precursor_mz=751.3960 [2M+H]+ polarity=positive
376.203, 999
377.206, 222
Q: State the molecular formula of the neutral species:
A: C23H25N3O2
Q: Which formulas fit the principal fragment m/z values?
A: 376.203 C23H26N3O2+
Q: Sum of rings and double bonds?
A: 13
Q: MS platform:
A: Bruker timsTOF Pro 2
Q: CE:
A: 20 eV
Q: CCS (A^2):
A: 265.7
